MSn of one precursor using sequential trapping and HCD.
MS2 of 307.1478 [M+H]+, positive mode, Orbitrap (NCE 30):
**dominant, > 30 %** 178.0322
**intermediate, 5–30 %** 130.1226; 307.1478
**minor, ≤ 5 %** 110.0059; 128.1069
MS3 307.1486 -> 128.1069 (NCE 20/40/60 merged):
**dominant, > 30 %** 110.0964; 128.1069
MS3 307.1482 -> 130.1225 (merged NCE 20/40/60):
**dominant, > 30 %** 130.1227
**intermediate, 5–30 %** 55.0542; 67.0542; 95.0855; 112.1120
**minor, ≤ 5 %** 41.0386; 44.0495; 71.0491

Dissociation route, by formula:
C16H23N2O2S+ -(C9H9NOS)-> C7H14NO+
C16H23N2O2S+ -(C9H7NOS)-> C7H16NO+
What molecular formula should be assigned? C16H22N2O2S. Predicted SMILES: c1(CN2CCCC(CCO)C2)nc(-c2cccs2)oc1C.
